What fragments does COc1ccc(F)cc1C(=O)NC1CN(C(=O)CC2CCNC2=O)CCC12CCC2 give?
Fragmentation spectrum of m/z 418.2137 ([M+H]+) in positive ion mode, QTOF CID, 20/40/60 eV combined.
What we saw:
[95.0294, 4%] "C6H4F+", [95.0857, 11%] "C7H11+", [98.0603, 14%] "C5H8NO+", [124.1126, 32%] "C8H14N+", [126.0554, 45%] "C6H8NO2+", [153.0353, 50%] "C8H6FO2+", [293.1664, 56%] "C16H22FN2O2+", [418.2144, 100%] "C22H29FN3O4+"
CCS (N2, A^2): 190.4
